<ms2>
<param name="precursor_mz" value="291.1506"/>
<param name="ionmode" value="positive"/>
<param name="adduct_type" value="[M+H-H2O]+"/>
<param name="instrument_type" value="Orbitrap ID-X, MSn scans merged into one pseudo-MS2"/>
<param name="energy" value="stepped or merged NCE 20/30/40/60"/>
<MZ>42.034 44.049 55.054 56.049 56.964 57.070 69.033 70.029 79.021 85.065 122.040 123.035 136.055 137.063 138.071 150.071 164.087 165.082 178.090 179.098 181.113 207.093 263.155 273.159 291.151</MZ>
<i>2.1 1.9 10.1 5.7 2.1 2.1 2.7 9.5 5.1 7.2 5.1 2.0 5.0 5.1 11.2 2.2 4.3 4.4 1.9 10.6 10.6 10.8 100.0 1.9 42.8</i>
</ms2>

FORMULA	C16H21FN2O3
SMILES	CC(CC(=O)O)CC(=O)N1CCN(c2ccc(F)cc2)CC1
